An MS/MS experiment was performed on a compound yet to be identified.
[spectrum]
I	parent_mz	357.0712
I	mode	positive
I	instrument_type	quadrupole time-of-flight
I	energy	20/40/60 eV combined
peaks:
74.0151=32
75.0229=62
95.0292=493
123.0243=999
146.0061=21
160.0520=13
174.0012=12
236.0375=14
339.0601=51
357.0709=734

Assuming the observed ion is [M+H]+, M is 357.0712 - 1.0073 = 356.0639 Da.
Within 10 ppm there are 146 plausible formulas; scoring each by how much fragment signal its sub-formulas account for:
C11H13FN8OS2 +0.4 ppm, 100%
C15H14F2N2O4S -0.9 ppm, 100%
C12H12F4N2O6 +2.2 ppm, 100%
C9H14ClFN6O6 -2.3 ppm, 100%
C18H13FN2O3S +2.3 ppm, 100%
Fragment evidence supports C18H13FN2O3S and C12H12F4N2O6 equally; accepted formula C18H13FN2O3S at +2.3 ppm with RDBE 13.
So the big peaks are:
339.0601 C18H12FN2O2S+, loss of water (H2O)
123.0243 C7H4FO+, loss of C11H10N2O2S
95.0292 C6H4F+, loss of C12H10N2O3S
75.0229 C6H3+, loss of C12H11FN2O3S
74.0151 C6H2+, loss of C12H12FN2O3S
Putative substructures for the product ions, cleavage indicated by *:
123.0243 *C(=O)c1ccc(F)cc1
95.0292 *c1ccc(F)cc1
75.0229 *c1ccc(*)cc1
74.0151 *c1ccc(*)cc1
Conclusion: N-[4-(2,3-dihydro-1,4-benzodioxin-6-yl)-1,3-thiazol-2-yl]-4-fluorobenzamide, C18H13FN2O3S, O=C(Nc1nc(-c2ccc3c(c2)OCCO3)cs1)c1ccc(F)cc1.
